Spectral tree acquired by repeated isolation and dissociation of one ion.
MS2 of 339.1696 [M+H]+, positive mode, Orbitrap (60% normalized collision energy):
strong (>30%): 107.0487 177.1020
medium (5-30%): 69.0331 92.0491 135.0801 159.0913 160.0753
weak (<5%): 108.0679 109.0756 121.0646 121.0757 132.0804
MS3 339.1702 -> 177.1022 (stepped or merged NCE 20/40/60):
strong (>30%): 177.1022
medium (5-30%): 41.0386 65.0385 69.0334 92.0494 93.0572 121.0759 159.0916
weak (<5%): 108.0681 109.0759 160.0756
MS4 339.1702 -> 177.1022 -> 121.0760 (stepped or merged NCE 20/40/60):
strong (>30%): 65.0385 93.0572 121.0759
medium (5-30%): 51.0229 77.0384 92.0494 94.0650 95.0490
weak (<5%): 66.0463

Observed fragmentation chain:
C20H23N2O3+ -(C10H10O2)-> C10H13N2O+ -(C3H4O)-> C7H9N2+
{"formula": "C20H22N2O3", "name": "2-(4-ethoxyphenyl)-N-[3-(2-oxopyrrolidin-1-yl)phenyl]acetamide", "smiles": "c1cc(OCC)ccc1CC(=O)Nc1cccc(N2CCCC2=O)c1"}
